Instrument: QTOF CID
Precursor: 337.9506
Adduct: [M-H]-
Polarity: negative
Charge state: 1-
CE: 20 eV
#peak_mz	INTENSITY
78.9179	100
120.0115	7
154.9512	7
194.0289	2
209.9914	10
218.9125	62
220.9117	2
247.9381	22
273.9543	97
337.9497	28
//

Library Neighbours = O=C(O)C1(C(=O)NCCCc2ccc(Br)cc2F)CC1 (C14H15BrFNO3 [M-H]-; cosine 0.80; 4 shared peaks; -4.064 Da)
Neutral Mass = 338.9576
Formula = C10H11BrFNO4S
Smiles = CN(CCF)S(=O)(=O)c1ccc(C(=O)O)cc1Br
